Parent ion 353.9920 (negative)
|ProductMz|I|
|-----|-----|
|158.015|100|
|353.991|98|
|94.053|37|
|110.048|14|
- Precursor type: [M-H]-
- Enter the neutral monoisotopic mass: 354.9990
- Molecular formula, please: C13H14BrN3O2S
- MS2 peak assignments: 158.015 C5H6N2O2S-, 94.053 C5H6N2-
- What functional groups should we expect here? aniline nitrogen; sulfonamide; benzene ring; pyrazole; aryl bromide
- Identify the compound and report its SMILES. Cc1n[nH]c(C)c1S(=O)(=O)N1CCc2c(Br)cccc21
- Library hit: 4-bromo-1-[(3,5-dimethyl-1H-pyrazol-4-yl)sulfonyl]-2,3-dihydro-1H-indole
- Which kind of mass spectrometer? Bruker timsTOF Pro 2
- Collision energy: 20/40/60 eV combined
- CCS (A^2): 177.7
